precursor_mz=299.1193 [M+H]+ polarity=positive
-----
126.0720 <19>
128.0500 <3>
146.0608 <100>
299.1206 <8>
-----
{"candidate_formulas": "C11H23ClN2O3S (+0.8 ppm), C17H15FN2O2 (+0.9 ppm), C9H20ClFN6S (-7.5 ppm); 38 CHNOPSFCl formulas within 10 ppm", "formula": "C17H15FN2O2", "smiles": "O=C(C1CC(=O)Nc2ccccc21)N(C)c1ccccc1F", "instrument": "Bruker timsTOF Pro 2", "collision_energy": "20 eV", "ccs": "163.7"}
